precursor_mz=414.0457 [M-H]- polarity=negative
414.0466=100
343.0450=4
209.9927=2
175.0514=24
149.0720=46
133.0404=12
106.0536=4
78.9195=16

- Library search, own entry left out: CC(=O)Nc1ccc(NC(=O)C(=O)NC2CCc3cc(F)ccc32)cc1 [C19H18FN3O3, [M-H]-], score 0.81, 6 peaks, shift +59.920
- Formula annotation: C19H18BrN3O3
- Main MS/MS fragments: 175.0514 C9H7N2O2-, 149.0720 C8H9N2O-, 133.0404 C7H5N2O-, 106.0536 C6H6N2-, 78.9195 Br-
- Which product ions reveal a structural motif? 78.9195 = bromide
- Groups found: amide; benzene ring; aryl bromide
- Record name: 2-(6-bromo-1,2,3,4-tetrahydroisoquinolin-2-yl)-N-(4-acetamidophenyl)-2-oxoacetamide
- What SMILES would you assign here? c12cc(Br)ccc1CN(C(=O)C(=O)Nc1ccc(NC(C)=O)cc1)CC2
- Instrument: Bruker timsTOF Pro 2
- CE: stepped 20/40/60 eV
- CCS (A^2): 201.1
